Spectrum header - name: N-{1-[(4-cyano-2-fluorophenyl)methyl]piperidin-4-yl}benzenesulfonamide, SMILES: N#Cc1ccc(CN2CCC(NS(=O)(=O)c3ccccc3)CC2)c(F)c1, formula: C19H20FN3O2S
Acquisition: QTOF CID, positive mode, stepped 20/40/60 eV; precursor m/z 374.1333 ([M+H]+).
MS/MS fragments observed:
tall [> 30 %]: 134.041, 217.114, 374.134
medium [5–30 %]: 107.029
short [≤ 5 %]: 82.065, 163.067
Collision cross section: 187.0
